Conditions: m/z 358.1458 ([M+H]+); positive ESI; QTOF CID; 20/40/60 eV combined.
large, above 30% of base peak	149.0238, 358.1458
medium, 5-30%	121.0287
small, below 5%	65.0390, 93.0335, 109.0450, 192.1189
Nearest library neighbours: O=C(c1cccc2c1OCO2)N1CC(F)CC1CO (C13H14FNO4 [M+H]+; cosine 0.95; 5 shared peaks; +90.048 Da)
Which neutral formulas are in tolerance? C20H20FNO4 (+2.5 ppm), C16H19N7OS (+3.8 ppm), C12H24FN3O6S (+4.3 ppm), C18H28ClNS2 (+9.4 ppm); 69 CHNOPSFCl formulas within 10 ppm
Which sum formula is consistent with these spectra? C20H20FNO4
Characteristic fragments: 109.0450 = fluorobenzyl
What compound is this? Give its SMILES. O=C(c1cccc2c1OCO2)N1CCC(CO)(Cc2ccc(F)cc2)C1
